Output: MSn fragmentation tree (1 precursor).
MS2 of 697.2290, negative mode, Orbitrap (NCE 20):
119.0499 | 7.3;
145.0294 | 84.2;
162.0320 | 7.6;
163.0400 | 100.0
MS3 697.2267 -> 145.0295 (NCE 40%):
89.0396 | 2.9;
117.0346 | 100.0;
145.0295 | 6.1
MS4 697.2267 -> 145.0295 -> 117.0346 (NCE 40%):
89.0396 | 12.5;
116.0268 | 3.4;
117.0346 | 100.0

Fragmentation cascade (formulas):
C39H37O12- -(C30H32O10)-> C9H5O2- -(CO)-> C8H5O-
Name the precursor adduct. [M-H]-
Write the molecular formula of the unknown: C39H38O12
2D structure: c1(OC)cc(C=CCOC(=O)C=Cc2ccc(O)cc2)cc(OC)c1OC(COC(=O)C=Cc1ccc(O)cc1)C(O)c1ccc(O)c(OC)c1
Identify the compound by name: Dadahol A
